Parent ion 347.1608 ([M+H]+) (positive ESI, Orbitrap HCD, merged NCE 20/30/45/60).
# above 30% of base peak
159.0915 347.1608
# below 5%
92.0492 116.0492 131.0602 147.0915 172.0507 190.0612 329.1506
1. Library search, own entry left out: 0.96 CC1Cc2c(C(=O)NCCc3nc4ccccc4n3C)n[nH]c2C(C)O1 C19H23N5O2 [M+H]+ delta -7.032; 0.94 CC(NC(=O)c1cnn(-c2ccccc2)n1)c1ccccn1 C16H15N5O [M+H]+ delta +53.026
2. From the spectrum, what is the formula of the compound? C19H18N6O
3. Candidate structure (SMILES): Cn1c(CCNC(=O)c2cc(-c3ccccn3)n[nH]2)nc2ccccc21
